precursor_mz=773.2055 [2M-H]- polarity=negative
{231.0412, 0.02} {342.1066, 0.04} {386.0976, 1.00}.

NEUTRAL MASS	387.1053
FORMULA	C19H18FN3O3S
RDBE	12
SMILES	Cc1nn(-c2ccc(F)cc2)c2sc(C(=O)N(C)C3CC(C(=O)O)C3)cc12
INSTRUMENT	Bruker timsTOF Pro 2
COLLISION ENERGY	40 eV
CCS	259.8
